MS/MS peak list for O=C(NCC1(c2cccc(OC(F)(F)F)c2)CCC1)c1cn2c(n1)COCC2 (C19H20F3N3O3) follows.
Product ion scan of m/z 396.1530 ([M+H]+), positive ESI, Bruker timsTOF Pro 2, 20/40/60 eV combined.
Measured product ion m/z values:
107.0244 159 C5H3N2O+
109.0454 29
151.0509 999
168.0771 28 C7H10N3O2+
175.0369 135 C8H6F3O+
396.1536 485 C19H21F3N3O3+
Ion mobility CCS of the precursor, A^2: 187.2
